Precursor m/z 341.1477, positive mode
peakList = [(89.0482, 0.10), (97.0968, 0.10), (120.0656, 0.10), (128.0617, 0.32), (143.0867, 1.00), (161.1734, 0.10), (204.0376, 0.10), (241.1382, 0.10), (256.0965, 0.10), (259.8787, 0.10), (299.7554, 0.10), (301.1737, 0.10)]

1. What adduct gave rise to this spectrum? [M+H]+
2. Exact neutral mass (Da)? 340.1399
3. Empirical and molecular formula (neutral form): C17H19F3N2O2
4. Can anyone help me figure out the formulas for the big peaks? 128.0617 C10H8+
5. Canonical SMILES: O=C(CCNCC(F)(F)F)NC(c1cc2ccccc2o1)C1CC1
6. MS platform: Bruker timsTOF Pro 2
7. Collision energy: 40 eV
8. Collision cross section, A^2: 248.2
